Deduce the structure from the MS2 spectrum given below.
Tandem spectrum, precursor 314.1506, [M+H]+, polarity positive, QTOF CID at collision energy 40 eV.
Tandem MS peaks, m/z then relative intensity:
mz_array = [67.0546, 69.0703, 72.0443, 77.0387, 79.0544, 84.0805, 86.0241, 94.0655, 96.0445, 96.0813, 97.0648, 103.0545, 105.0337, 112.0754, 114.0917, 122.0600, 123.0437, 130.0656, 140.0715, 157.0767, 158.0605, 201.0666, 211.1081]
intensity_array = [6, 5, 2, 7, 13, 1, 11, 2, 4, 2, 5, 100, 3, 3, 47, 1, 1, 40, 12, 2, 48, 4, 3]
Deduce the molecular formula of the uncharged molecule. C17H19N3O3
Inferred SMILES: O=C(NCc1coc(-c2ccccc2)n1)N1C2CCC1COC2
